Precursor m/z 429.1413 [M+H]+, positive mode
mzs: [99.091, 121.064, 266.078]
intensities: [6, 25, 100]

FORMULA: C21H24N4O2S2
FRAGMENTS: 266.078 C12H16N3S2+, 121.064 C8H9O+, 99.091 C5H11N2+
RDBE: 12
SMILES: COc1ccc(CNC(=O)N2CCN(Cc3nc(-c4cccs4)cs3)CC2)cc1
INSTRUMENT: Orbitrap ID-X
COLLISION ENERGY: 20% (normalized)
